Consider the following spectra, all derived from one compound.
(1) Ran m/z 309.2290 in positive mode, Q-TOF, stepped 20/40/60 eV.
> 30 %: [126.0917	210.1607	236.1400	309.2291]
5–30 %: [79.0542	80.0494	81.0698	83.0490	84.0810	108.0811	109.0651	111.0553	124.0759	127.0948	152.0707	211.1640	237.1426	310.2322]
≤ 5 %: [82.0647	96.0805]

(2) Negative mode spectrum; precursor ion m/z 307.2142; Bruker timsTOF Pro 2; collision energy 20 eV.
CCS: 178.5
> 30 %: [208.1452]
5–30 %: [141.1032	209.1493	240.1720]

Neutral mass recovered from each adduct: 308.2217 from 309.2290 as [M+H]+; 308.2215 from 307.2142 as [M-H]-.
Which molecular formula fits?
C16H28N4O2
Q: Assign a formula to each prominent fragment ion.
from the [M-H]- precursor, 240.1720 C12H22N3O2-, 208.1452 C11H18N3O-, 141.1032 C7H13N2O-
SMILES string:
CC(C)CNC(=O)N1CCCC(CC(=O)NCC(C)C#N)C1
